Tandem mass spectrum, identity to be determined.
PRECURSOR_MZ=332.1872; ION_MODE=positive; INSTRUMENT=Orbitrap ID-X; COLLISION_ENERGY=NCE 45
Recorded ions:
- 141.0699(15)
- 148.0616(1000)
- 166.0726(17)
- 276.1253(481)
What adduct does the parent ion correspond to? [M+H]+
What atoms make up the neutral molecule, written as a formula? C20H21N5
Functional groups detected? benzene ring; pyrazole; pyrimidine
SMILES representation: CC(C)(C)n1nc(Cc2cccc3ccccc23)c2c(N)ncnc21
